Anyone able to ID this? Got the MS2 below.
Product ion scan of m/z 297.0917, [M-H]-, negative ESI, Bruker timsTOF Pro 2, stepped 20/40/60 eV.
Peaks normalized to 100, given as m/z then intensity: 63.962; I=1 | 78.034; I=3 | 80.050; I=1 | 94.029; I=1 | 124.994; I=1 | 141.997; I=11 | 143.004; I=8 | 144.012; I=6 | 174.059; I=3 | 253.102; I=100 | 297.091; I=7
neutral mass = 298.0987
precursor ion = C13H17N2O4S-
fragments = 253.102 C12H17N2O2S-; 143.004 C5H5NO2S-; 141.997 C5H4NO2S-
neutral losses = CO2 (carbon dioxide) to 253.102
formula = C13H18N2O4S
rdbe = 6
groups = carboxylic acid, sulfonamide, pyrrolidine
smiles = Cn1cc(S(=O)(=O)N2CC3CCCC3C2)cc1C(=O)O
name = 1-methyl-4-{octahydrocyclopenta[c]pyrrole-2-sulfonyl}-1H-pyrrole-2-carboxylic acid
